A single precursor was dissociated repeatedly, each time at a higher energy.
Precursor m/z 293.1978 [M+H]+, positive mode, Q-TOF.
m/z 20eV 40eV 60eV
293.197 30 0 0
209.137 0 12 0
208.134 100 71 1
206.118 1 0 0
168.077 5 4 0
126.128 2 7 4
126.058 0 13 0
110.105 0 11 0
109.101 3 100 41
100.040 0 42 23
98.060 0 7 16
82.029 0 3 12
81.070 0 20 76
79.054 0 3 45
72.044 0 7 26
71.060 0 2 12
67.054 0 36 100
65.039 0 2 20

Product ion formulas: 109.101 C8H13+; 98.060 C5H8NO+; 82.029 C4H4NO+; 81.070 C6H9+; 79.054 C6H7+; 72.044 C3H6NO+; 71.060 C3H7N2+; 67.054 C5H7+. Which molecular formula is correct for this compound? C15H24N4O2. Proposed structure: CC1CC2(CCC2)CN1C(=O)CCc1nc(N(C)C)no1.
